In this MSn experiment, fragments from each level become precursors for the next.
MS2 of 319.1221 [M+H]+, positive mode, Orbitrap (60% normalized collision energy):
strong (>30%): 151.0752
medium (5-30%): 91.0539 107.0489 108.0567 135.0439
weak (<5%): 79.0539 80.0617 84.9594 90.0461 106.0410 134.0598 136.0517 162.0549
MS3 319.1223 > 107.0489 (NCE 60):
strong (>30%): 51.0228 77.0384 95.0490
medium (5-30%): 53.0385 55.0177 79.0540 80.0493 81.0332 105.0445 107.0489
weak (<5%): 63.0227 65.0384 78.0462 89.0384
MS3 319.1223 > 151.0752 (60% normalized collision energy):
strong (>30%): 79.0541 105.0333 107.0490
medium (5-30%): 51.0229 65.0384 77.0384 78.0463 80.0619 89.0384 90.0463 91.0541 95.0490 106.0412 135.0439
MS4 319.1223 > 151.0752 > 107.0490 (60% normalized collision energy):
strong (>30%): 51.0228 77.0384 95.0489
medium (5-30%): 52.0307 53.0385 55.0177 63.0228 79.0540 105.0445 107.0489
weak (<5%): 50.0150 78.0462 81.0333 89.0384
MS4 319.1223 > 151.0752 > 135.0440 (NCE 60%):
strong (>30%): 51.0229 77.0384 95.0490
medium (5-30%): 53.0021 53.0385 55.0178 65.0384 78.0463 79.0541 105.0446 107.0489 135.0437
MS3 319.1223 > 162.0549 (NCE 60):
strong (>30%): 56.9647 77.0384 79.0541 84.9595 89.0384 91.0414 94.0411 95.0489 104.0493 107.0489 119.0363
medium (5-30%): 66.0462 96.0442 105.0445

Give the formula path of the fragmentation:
C15H19N4O2S+ -(C8H12N4OS)-> C7H7O+
C15H19N4O2S+ -(C6H8N4S)-> C9H11O2+ -(C2H4O)-> C7H7O+
C15H19N4O2S+ -(C6H8N4S)-> C9H11O2+ -(CH4)-> C8H7O2+
1. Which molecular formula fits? C15H18N4O2S
2. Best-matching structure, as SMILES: C(c1ccc(OC)c(OC)c1)c1nn2c(C(C)C)nnc2s1
